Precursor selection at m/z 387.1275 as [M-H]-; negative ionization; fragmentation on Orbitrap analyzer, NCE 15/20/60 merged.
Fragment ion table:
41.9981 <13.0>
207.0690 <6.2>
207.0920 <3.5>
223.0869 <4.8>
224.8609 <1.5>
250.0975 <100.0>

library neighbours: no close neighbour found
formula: C22H17FN4O2
precursor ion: C22H16FN4O2-
groups: lactam; urea; benzene ring; aryl fluoride
smiles: O=C(Nc1ccccc1F)NC1N=C(c2ccccc2)c2ccccc2NC1=O
